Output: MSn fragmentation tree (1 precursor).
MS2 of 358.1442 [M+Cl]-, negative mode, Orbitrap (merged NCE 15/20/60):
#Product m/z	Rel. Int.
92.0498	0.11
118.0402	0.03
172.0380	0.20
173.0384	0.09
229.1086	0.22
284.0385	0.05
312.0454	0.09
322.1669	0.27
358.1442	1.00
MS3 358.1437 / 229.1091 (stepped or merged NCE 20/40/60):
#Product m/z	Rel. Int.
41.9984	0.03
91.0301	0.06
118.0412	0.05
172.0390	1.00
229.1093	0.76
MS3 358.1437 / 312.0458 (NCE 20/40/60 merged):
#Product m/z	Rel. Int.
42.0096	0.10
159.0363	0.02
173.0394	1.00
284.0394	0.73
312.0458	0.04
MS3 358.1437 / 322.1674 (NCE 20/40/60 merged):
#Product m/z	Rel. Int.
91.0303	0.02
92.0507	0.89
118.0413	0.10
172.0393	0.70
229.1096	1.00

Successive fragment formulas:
C18H21ClN5O-, minus C6H8ClN gives C12H13N4O-
C18H21ClN5O-, minus ClH gives C18H20N5O-
Composition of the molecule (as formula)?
C18H21N5O
Annotation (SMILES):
CC(C)CC(NC(=O)Nc1ccccc1)c1nnc2ccccn12
